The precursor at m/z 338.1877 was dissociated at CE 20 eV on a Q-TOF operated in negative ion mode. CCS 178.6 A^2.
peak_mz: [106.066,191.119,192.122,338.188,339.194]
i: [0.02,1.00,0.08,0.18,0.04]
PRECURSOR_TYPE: [M-H]-
Formulas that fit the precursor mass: C20H25N3O2 (+0.9 ppm), C12H29N5O4S (+2.8 ppm), C18H30NO3P (-4.0 ppm), C13H30FN5S2 (+6.8 ppm); 29 CHNOPSFCl formulas within 10 ppm
Which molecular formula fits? C20H25N3O2
Key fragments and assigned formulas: 191.119 C11H15N2O-
Index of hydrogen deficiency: 10
What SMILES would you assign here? CC(=O)Nc1ccc(CNc2ccc(C(=O)NC(C)C)c(C)c2)cc1
